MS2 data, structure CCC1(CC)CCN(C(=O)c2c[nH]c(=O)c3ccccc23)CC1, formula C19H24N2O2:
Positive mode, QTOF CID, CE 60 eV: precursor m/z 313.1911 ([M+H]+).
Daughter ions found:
89.039 100; 112.113 3; 116.050 19; 117.034 17; 142.160 8; 144.045 69; 172.040 68
Ion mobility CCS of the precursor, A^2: 179.3
